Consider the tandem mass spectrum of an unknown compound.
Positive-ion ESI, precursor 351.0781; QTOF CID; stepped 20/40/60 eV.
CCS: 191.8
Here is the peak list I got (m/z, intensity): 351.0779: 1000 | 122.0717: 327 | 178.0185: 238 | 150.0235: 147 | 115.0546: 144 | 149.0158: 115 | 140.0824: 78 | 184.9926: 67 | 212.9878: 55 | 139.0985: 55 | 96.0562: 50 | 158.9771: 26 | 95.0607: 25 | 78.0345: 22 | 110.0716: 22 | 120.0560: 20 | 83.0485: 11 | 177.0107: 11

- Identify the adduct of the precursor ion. [M+H]+
- Chemical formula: C16H16Cl2N4O
- Annotated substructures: amide, benzene ring, aryl chloride
- Tentative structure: O=C(NC1CCc2ncnn2C1)C1CC1c1cc(Cl)cc(Cl)c1
- What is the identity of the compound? 2-(3,5-dichlorophenyl)-N-{5H,6H,7H,8H-[1,2,4]triazolo[1,5-a]pyridin-6-yl}cyclopropane-1-carboxamide
